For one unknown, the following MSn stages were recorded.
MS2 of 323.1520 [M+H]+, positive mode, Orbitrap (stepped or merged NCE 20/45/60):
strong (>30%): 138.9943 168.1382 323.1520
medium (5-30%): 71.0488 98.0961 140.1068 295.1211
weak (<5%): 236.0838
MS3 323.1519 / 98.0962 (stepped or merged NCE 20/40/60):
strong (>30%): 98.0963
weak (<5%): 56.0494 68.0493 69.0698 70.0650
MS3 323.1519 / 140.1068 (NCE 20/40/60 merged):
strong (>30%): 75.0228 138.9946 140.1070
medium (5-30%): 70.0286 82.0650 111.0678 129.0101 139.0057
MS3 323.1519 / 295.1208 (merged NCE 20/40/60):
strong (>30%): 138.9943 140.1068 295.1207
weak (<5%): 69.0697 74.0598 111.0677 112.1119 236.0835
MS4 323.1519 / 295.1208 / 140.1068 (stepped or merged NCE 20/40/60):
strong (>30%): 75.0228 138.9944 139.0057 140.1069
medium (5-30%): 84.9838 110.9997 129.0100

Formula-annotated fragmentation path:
C17H24ClN2O2+, minus C11H12ClNO2 gives C6H12N+
C17H24ClN2O2+, minus C9H10ClNO gives C8H14NO+
C17H24ClN2O2+, minus C2H4 gives C15H20ClN2O2+, minus C7H6ClNO gives C8H14NO+
Question: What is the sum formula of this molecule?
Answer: C17H23ClN2O2
Question: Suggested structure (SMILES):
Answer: O=C(NCC1CCN(C2CCOC2)CC1)c1ccccc1Cl
